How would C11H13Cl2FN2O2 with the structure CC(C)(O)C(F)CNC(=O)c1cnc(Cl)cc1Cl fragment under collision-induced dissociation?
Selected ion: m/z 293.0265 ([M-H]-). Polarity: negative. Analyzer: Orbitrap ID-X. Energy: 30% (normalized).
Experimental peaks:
s [30-100%]: 145.9565 [C5H2Cl2N-]
m [5-30%]: 41.9980 [CNO-] / 82.0656 [C5H8N-] / 273.0204 [C11H11Cl2N2O2-] / 126.0556 [C6H8NO2-] / 57.0340 [C3H5O-]
w [0-5%]: 80.0500 [C5H6N-] / 146.0618 [C6H9FNO2-]
